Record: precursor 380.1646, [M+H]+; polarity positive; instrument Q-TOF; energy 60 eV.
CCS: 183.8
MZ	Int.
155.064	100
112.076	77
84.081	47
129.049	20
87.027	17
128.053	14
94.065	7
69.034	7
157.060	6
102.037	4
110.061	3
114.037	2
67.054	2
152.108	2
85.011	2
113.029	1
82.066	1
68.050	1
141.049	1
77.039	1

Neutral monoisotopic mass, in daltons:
379.1566
Possible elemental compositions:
C18H23ClFN5O (-0.5 ppm), C18H25N3O4S (+2.0 ppm), C11H26FN3O10 (-7.6 ppm), C15H26F5NO2S (-8.2 ppm); 85 CHNOPSFCl formulas within 10 ppm
Based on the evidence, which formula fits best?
C18H25N3O4S
Give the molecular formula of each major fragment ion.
155.064 C7H11N2S+, 112.076 C6H10NO+, 84.081 C5H10N+
Suggested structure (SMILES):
Cc1nc(NC(=O)C(C)OC(=O)C2CCN(C(=O)C3CC3)CC2)sc1C
